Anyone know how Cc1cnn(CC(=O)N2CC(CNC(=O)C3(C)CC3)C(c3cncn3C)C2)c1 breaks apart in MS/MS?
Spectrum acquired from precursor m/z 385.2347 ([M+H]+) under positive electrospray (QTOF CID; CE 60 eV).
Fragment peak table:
m/z	relative abundance
83.0501	0.25
94.0658	0.13
95.0612	1.00
106.0659	0.10
109.0767	0.24
133.0766	0.20
135.0923	0.17
147.0922	0.21
